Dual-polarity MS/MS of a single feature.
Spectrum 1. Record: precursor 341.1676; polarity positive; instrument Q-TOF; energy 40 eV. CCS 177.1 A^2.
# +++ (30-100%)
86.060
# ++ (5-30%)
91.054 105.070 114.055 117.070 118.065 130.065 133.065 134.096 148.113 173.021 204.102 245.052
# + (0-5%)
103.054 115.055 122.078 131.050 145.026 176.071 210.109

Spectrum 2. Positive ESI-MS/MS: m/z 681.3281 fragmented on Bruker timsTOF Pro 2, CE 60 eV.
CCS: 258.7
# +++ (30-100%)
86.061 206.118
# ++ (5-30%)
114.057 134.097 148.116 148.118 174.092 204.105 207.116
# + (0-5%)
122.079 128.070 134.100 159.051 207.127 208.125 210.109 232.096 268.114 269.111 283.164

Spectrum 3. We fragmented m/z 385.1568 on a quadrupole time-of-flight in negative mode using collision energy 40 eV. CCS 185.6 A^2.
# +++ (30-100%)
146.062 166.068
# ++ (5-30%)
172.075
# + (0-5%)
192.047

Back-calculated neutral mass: 340.1603 from 341.1676 as [M+H]+, 340.1604 from 681.3281 as [2M+H]+, 340.1586 from 385.1568 as [M+HCOO]-.
formula	C17H22F2N2O3
fragments	from the [2M+H]+ precursor, 134.097 C9H12N+; 122.079 C5H10F2N+; 114.057 C5H8NO2+; 86.061 C4H8NO+
name	(2S,3R)-N-(3,3-difluorobutyl)-4-ethyl-5-oxo-3-phenylmorpholine-2-carboxamide
smiles	CCN1C(=O)COC(C(=O)NCCC(C)(F)F)C1c1ccccc1
